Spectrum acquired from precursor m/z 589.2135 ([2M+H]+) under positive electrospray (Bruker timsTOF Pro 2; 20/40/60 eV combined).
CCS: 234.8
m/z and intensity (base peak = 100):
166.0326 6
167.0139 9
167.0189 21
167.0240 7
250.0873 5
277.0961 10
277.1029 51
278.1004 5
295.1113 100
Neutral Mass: 294.1038
Precursor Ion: C28H37N4O6S2+
Fragments: 295.1113 C14H19N2O3S+, 166.0326 C8H8NOS+
Formula: C14H18N2O3S
Rdbe: 7
Groups: amide; lactam; benzene ring
Smiles: CS(=O)c1ccc(C(=O)NC2CCCCNC2=O)cc1
